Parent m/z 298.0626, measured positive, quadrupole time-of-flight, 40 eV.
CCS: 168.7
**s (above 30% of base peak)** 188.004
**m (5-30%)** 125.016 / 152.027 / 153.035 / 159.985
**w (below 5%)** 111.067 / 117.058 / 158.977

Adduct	[M+H]+
Formula	C12H13Cl2N5
Smiles	Cc1c(Cl)cc(NCc2nnnn2C2CC2)cc1Cl
